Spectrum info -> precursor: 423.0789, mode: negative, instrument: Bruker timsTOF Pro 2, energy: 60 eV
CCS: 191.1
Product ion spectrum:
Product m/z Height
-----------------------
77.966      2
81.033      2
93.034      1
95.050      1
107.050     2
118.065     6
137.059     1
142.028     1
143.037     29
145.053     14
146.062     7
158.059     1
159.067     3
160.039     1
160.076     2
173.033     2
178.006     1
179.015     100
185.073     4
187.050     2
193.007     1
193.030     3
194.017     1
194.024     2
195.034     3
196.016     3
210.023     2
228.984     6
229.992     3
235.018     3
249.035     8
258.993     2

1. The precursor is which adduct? [M-H]-
2. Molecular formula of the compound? C19H21ClN2O5S
3. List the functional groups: lactam, sulfonamide, benzene ring, morpholine, furan, aryl chloride
4. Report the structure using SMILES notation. CCc1ccc(C2COCCN2S(=O)(=O)c2cc3c(cc2Cl)CCC(=O)N3)o1
